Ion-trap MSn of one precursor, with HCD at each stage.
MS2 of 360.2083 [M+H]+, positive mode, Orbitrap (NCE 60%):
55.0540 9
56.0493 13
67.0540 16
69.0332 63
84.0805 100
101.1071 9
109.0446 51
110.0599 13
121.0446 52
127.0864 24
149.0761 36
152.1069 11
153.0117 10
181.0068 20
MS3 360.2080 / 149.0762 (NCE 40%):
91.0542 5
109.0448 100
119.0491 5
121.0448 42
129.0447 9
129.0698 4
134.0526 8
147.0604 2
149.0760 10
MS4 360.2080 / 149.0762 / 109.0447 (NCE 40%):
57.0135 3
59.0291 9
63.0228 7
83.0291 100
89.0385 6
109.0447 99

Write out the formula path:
C20H27FN3O2+, minus C10H17N3O2 gives C10H10F+, minus C3H4 gives C7H6F+
{"formula": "C20H26FN3O2", "smiles": "C1CC(NC(=O)NCC2(c3ccc(F)cc3)CC2)CCN1C(=O)C1CC1"}
